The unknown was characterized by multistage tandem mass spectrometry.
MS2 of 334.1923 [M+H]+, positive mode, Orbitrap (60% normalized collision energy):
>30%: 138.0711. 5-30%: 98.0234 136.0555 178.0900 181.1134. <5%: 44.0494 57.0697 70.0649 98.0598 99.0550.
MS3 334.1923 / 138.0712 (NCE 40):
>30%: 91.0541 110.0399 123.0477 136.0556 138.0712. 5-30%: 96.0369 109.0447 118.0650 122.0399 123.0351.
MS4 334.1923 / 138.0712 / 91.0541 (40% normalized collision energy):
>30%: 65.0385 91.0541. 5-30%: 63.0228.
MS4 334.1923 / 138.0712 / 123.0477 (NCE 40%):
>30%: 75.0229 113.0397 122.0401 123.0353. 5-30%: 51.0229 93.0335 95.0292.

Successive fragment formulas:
C18H25FN3O2+, minus C10H16N2O2 gives C8H9FN+, minus CH2FN gives C7H7+
C18H25FN3O2+, minus C10H16N2O2 gives C8H9FN+, minus CH3 gives C7H6FN+
- Which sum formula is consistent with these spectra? C18H24FN3O2
- Structure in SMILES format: CC(C)CN1C(=O)CC(N2CCN(c3ccc(F)cc3)CC2)C1=O
